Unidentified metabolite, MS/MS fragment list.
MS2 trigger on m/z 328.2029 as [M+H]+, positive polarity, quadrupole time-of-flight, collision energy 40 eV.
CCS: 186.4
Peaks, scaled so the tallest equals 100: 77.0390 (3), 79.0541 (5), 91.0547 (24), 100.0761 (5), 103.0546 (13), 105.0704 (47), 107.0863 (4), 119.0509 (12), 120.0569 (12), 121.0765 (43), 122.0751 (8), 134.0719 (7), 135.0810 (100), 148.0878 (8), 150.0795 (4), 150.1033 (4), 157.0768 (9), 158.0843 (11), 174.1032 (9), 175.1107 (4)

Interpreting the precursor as [M+H]+ gives M = 328.2029 - 1.0073, i.e. 327.1956 Da.
Candidates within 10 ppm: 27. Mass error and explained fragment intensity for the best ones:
C16H26FN3O3 -0.6 ppm, 91%
C19H25N3O2 +2.9 ppm, 94%
C14H26ClN7 +5.5 ppm, 87%
C16H29N3O2S -7.4 ppm, 91%
C12H22FN9O +7.6 ppm, 91%
Parsimony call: C19H25N3O2 (+2.9 ppm, RDBE 9) beats C16H26FN3O3, which covers the fragments equally but needs more heteroatom kinds.
Can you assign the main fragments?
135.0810 C9H11O+, loss of C10H15N3O
121.0765 C7H9N2+, loss of C12H17NO2
120.0569 C6H6N3+, loss of C13H20O2
119.0509 C8H7O+, loss of C11H19N3O
105.0704 C8H9+, loss of C11H17N3O2
103.0546 C8H7+, loss of C11H19N3O2
91.0547 C7H7+, loss of C12H19N3O2; benzyl/tropylium
Bond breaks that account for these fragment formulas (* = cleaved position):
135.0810 *Cc1ccc(COC)cc1
119.0509 *c1ccc(COC)cc1
105.0704 *Cc1ccc(C*)cc1
103.0546 *Cc1ccc(C*)cc1
Identified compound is 1-[3-({[4-(methoxymethyl)phenyl]methyl}amino)pyridin-2-yl]piperidin-4-ol; C19H25N3O2; COCc1ccc(CNc2cccnc2N2CCC(O)CC2)cc1
